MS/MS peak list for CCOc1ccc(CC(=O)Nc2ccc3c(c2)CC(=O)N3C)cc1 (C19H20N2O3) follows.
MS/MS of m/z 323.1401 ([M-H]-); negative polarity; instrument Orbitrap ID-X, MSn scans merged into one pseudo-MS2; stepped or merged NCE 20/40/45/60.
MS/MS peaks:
41.9984;0.26 "CNO-" | 106.0418;0.19 "C7H6O-" | 132.0215;0.04 "C8H4O2-" | 144.0328;0.04 "C8H4N2O-" | 145.0407;0.03 "C8H5N2O-" | 146.0485;0.23 "C8H6N2O-" | 160.0637;0.02 "C9H8N2O-" | 161.0718;0.91 "C9H9N2O-" | 172.0277;0.19 "C9H4N2O2-" | 187.0512;1.00 "C10H7N2O2-" | 323.1392;0.51 "C19H19N2O3-"
